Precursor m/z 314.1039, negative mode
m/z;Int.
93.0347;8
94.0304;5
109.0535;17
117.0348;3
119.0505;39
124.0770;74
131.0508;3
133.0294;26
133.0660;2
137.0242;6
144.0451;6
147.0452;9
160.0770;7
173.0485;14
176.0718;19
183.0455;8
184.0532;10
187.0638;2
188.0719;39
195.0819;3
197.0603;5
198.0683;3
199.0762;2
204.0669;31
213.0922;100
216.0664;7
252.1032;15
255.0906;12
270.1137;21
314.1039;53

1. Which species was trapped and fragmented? [M-H]-
2. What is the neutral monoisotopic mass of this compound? 315.1107
3. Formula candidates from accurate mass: C12H20F3NO3S (-1.3 ppm), C17H17NO5 (+1.6 ppm), C10H14F5N5O (-2.1 ppm), C12H18ClN5O3 (+4.3 ppm); 46 CHNOPSFCl formulas within 10 ppm
4. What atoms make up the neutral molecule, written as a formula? C17H17NO5
5. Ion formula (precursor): C17H16NO5-
6. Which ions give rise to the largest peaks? 188.0719 C11H10NO2-; 124.0770 C7H10NO-; 119.0505 C8H7O-
7. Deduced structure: Cc1oc(CN(C)C(=O)C2COc3ccccc32)cc1C(=O)O
8. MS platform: Bruker timsTOF Pro 2
9. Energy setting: 20/40/60 eV combined
10. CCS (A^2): 184.8
